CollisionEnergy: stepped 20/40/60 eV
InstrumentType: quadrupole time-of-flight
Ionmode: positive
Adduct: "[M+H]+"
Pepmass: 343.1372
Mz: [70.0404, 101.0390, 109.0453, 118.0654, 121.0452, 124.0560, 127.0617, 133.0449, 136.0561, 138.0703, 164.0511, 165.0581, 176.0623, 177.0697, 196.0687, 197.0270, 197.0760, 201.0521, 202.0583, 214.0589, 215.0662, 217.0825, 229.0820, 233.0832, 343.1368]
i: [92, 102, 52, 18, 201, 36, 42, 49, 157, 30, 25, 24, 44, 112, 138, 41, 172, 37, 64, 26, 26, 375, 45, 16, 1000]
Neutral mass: 342.1292. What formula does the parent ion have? C18H17F2N4O+. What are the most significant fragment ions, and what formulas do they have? 217.0825 C14H11F2+; 197.0760 C14H10F+; 121.0452 C8H6F+. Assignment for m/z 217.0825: C14H11F2+. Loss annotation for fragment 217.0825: C4H6N4O. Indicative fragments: 109.0453 = fluorobenzyl. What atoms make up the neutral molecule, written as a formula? C18H16F2N4O. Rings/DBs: 12. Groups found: amide; benzene ring; aryl fluoride. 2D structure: c1ncnn1CC(=O)NC(Cc1cccc(F)c1)c1cccc(F)c1.
